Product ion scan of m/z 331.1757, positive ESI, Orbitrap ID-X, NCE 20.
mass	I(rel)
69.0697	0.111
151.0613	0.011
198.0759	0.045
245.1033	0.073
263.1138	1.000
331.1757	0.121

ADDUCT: [M+H]+
FORMULA: C17H22N4O3
GROUPS: amide; pyrazole
SMILES: C1CC1C(C)n1nccc1NC(=O)c1coc(C2CCOCC2)n1
